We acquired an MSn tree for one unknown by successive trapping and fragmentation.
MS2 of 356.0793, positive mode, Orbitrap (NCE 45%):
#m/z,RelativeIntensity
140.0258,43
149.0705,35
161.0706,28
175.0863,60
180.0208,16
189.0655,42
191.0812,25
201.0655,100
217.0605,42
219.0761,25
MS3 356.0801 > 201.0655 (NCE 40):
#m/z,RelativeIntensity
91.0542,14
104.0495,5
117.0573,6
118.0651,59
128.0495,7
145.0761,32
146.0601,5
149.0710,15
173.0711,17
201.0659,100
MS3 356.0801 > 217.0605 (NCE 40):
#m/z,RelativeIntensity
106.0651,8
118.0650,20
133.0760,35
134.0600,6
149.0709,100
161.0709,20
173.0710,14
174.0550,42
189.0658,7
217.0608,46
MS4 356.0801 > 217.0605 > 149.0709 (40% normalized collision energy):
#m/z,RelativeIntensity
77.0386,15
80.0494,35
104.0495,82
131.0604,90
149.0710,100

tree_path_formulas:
C18H15ClN3O3+ -(C7H6ClNO)-> C11H9N2O2+
C18H15ClN3O3+ -(C7H6ClN)-> C11H9N2O3+ -(C3O2)-> C8H9N2O+
Adduct	[M+H]+
Formula	C18H14ClN3O3
Smiles	Cc1cc(C)c2c3c(oc2n1)C(=O)N(c1cccc(Cl)c1)CC(=O)N3
